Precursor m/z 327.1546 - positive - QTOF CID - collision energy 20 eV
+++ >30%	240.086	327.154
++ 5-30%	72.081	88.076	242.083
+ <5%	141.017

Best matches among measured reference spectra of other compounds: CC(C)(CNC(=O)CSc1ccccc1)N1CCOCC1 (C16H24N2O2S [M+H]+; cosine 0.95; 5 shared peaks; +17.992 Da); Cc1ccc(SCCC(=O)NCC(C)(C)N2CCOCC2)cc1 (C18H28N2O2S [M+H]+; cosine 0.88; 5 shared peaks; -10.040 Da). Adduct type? [M+H]+. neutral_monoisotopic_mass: 326.1464. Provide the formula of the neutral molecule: C16H23FN2O2S. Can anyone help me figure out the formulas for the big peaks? 240.086 C12H15FNOS+; 88.076 C4H10NO+; 72.081 C4H10N+. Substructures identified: amide, tertiary amine, thioether, benzene ring, morpholine, aryl fluoride. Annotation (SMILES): C(NC(=O)CSc1ccc(F)cc1)C(C)(C)N1CCOCC1.
